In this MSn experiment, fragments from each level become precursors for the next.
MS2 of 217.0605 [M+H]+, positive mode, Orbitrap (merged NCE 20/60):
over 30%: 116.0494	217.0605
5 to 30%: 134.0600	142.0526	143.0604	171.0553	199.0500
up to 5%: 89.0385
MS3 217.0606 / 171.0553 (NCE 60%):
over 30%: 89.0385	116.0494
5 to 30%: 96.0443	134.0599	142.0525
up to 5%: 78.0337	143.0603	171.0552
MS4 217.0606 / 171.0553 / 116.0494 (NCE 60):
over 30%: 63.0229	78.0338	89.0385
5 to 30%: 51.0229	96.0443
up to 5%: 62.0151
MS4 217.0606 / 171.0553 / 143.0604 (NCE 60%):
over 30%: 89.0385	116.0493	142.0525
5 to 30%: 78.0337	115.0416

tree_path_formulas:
C11H9N2O3+, minus CH2O2 gives C10H7N2O+, minus C2HNO gives C8H6N+
C11H9N2O3+, minus CH2O2 gives C10H7N2O+, minus CO gives C9H7N2+
{"formula": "C11H8N2O3", "smiles": "O=C(O)c1ccc(-c2ccccn2)[nH]c1=O"}
